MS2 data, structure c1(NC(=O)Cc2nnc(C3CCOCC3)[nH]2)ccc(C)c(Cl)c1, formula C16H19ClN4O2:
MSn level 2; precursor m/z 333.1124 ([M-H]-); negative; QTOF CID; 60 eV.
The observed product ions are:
{106.040, 4} "C5H4N3-"; {108.057, 4} "C5H6N3-"; {120.056, 3} "C6H6N3-"; {121.064, 100}; {134.072, 14} "C7H8N3-"; {136.088, 91} "C7H10N3-"; {146.072, 6} "C8H8N3-"; {148.088, 29} "C8H10N3-"; {166.098, 5} "C8H12N3O-"
Ion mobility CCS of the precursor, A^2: 186.8
